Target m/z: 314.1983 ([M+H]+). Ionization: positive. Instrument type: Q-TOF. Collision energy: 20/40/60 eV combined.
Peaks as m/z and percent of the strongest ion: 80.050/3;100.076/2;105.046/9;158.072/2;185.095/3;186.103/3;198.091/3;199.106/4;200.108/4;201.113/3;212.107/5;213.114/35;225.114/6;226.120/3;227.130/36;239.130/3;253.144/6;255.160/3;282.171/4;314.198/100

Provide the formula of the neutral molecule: C17H23N5O
Proposed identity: 2-{4-[6-ethyl-2-(pyridin-4-yl)pyrimidin-4-yl]piperazin-1-yl}ethan-1-ol
Enter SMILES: C(CO)N1CCN(c2cc(CC)nc(-c3ccncc3)n2)CC1
